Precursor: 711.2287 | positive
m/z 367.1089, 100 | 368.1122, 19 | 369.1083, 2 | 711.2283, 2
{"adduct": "[2M+Na]+", "formula": "C18H20N2O3S", "instrument": "Bruker timsTOF Pro 2", "collision_energy": "20 eV", "ccs": "257.9"}
